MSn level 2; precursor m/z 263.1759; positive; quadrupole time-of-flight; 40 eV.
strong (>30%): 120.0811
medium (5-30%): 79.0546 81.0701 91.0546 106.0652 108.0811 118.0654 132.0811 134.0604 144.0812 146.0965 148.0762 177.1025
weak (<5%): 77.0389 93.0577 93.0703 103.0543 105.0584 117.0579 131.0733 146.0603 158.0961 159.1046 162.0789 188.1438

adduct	[M+H]+
neutral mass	262.1681
precursor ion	C15H23N2O2+
fragments	177.1025 C10H13N2O+, 148.0762 C9H10NO+, 134.0604 C8H8NO+, 120.0811 C8H10N+, 118.0654 C8H8N+, 108.0811 C7H10N+, 91.0546 C7H7+, 79.0546 C6H7+
formula	C15H22N2O2
rdbe	6
groups	amide; aniline nitrogen; benzene ring
smiles	CNC(=O)c1cccc(NCC2CCCOC2)c1C
